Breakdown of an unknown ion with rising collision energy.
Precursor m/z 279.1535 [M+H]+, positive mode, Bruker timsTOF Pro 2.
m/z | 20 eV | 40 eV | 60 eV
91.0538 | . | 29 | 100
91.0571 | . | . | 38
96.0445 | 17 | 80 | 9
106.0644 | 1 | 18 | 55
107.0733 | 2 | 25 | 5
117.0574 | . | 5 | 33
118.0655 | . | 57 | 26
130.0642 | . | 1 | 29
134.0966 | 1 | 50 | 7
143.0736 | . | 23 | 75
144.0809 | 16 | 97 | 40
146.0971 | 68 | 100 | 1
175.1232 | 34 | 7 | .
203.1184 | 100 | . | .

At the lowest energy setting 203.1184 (C12H15N2O+) is the base peak; at the highest, 91.0538 (C7H7+) is.
- Which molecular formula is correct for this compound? C15H22N2OS
- 2D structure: CC(C)SCc1cccc(NC2CCN(C)C2=O)c1
